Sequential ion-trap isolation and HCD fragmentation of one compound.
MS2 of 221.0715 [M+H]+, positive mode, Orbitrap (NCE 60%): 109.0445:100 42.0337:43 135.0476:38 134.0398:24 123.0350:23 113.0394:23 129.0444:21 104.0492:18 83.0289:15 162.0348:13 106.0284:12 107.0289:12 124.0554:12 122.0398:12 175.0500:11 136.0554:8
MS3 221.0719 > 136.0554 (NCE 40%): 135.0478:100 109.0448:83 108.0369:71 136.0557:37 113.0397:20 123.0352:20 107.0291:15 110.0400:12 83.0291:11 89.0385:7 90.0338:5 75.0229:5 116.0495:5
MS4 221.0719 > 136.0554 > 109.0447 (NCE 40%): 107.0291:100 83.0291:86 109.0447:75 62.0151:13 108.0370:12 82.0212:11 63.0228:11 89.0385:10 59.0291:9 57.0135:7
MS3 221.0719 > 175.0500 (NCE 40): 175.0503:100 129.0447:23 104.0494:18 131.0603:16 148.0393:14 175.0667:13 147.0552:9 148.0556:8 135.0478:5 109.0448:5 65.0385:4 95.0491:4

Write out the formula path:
C11H10FN2O2+ -(C2H3F)-> C9H7N2O2+
Question: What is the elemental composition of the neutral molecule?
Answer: C11H9FN2O2
Question: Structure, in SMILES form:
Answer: Cc1nn(-c2ccc(F)cc2)cc1C(=O)O
